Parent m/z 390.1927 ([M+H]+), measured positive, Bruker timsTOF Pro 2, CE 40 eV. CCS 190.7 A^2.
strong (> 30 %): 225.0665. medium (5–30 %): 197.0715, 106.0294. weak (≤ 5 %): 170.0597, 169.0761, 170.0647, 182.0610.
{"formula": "C22H23N5O2", "groups": "amide, benzene ring, pyridine, pyrrolidine, pyrazole", "smiles": "Cc1n[nH]c(C)c1C1CCCN1C(=O)c1cccc(NC(=O)c2cccnc2)c1"}
